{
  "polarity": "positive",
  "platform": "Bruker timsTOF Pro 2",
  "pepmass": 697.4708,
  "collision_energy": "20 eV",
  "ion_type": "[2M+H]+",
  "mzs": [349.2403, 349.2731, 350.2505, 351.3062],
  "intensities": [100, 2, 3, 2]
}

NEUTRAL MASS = 348.2325
FORMULA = C19H29FN4O
PRECURSOR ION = C38H59F2N8O2+
FRAGMENTS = 349.2403 C19H30FN4O+
